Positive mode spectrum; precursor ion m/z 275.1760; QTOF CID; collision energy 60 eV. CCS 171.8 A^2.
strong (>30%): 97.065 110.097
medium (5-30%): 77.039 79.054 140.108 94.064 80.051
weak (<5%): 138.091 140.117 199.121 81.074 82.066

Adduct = [M+H]+
Formula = C16H22N2O2
Smiles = Cc1cccc(NC(=O)CN2CCC3(CCOC3)C2)c1
Name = N-(3-methylphenyl)-2-{2-oxa-7-azaspiro[4.4]nonan-7-yl}acetamide
